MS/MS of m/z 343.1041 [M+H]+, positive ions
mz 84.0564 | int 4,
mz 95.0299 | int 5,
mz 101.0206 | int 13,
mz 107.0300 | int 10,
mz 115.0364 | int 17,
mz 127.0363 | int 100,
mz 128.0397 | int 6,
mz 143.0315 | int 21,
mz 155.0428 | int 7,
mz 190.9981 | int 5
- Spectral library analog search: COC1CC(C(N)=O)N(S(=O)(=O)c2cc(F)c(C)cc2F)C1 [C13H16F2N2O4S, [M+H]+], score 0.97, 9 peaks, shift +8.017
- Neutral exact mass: 342.0962
- Which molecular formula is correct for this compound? C14H16F2N4O2S
- Can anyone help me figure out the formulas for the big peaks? 190.9981 C7H5F2O2S+; 127.0363 C7H5F2+; 115.0364 C6H5F2+
- What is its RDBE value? 8
- Output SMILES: n1ncn(C)c1C1CCCN1S(=O)(=O)c1cc(F)c(C)cc1F
- Which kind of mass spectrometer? Bruker timsTOF Pro 2
- Collision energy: 60 eV
- Collision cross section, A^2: 171.6
